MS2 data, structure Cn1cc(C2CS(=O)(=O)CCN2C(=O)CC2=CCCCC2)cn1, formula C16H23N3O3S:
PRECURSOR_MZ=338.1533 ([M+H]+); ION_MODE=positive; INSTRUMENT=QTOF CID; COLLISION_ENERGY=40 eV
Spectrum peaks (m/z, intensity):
95.086	100
109.076	71
216.081	32
134.027	16
338.154	16
108.069	12
83.061	12
67.055	11
